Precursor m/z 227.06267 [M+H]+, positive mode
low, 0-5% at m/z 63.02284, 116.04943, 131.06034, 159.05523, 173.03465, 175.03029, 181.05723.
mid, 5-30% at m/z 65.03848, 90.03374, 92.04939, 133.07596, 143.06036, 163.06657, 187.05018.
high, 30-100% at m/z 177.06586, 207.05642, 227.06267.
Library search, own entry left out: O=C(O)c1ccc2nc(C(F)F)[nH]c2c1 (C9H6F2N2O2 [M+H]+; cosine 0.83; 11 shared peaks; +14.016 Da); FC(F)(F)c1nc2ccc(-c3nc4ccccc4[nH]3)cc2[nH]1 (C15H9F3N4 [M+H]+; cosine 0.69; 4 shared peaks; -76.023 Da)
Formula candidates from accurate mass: C10H8F2N2O2 (0.0 ppm), C15H11Cl (+2.1 ppm), C12H12ClFO (-3.0 ppm), C13H10N2S (-4.8 ppm), C7H15ClN2O2S (+4.9 ppm); 8 CHNOPSFCl formulas within 5 ppm
From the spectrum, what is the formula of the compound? C10H8F2N2O2
What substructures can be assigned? carboxylic acid; benzene ring; imidazole
Write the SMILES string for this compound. Cn1c(C(F)F)nc2cc(C(=O)O)ccc21
Instrument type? Orbitrap ID-X, MSn scans merged into one pseudo-MS2
CE: stepped or merged NCE 15/20/40/45/60
